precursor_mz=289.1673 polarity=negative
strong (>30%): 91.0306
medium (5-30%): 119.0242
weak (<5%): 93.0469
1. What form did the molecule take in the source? [M-H]-
2. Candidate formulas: C15H22N4O2 (+1.0 ppm), C12H23FN4O3 (-2.9 ppm), C10H23ClN8 (+4.0 ppm), C13H27N2O3P (-4.7 ppm), C14H27ClN2O2 (-5.3 ppm); 11 CHNOPSFCl formulas within 10 ppm
3. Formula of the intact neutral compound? C15H22N4O2
4. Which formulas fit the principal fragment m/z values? 119.0242 C6H3N2O-; 93.0469 C5H5N2-; 91.0306 C5H3N2-
5. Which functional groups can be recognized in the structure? amide, urea, pyridine, long alkyl chain
6. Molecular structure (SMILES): CNC(=O)c1cccc(NC(=O)N2CCCCCCC2)n1
7. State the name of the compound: N-[6-(methylcarbamoyl)pyridin-2-yl]azocane-1-carboxamide
8. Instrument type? Bruker timsTOF Pro 2
9. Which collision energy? 60 eV
10. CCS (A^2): 175.5
